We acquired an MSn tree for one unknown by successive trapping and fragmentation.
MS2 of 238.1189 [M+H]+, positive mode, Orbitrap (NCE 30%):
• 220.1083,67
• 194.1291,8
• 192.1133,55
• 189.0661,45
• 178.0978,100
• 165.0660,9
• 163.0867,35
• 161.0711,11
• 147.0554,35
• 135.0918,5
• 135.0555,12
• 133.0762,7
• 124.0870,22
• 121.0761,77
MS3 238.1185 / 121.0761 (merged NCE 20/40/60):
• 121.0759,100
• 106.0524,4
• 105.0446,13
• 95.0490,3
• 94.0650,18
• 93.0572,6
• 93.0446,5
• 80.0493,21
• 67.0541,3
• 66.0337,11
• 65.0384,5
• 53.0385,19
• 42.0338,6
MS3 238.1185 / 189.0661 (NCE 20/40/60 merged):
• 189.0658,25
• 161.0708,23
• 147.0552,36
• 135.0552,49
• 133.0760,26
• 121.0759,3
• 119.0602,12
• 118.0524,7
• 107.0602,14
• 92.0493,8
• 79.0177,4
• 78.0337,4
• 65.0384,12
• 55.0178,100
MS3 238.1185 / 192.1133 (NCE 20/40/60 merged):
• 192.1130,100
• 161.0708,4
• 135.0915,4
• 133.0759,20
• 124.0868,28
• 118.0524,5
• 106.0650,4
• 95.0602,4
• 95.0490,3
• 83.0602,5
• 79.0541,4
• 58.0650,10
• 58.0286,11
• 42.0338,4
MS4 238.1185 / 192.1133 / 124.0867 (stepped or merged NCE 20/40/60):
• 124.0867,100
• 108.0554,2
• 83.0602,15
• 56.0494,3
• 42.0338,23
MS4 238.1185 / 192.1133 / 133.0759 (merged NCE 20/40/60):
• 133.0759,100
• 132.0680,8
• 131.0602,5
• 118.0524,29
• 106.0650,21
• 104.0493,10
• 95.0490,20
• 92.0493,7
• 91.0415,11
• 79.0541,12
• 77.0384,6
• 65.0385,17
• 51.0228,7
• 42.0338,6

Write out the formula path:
C11H16N3O3+, minus C4H7NO3 gives C7H9N2+
C11H16N3O3+, minus CH7NO gives C10H9N2O2+
C11H16N3O3+, minus CH2O2 gives C10H14N3O+, minus C4H4O gives C6H10N3+
C11H16N3O3+, minus CH2O2 gives C10H14N3O+, minus C2H5NO gives C8H9N2+
1. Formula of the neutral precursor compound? C11H15N3O3
2. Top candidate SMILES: CN1C(=O)CCC(C(=O)O)C1c1cnn(C)c1
